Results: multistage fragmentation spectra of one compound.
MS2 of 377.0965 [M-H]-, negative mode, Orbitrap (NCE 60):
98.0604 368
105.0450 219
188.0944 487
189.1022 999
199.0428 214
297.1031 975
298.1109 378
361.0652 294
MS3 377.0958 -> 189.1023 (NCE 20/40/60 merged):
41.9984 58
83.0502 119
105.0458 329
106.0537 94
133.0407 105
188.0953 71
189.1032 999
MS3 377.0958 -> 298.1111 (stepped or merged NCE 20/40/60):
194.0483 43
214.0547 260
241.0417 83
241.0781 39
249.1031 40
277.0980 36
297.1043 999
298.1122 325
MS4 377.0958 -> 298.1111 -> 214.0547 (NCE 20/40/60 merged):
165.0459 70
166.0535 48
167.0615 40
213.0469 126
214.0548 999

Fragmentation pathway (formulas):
C18H18FN2O4S- -(C7H5FO3S)-> C11H13N2O-
FORMULA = C18H19FN2O4S
SMILES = O=C1CCCCN1c1ccc(NS(=O)(=O)c2cc(F)ccc2OC)cc1
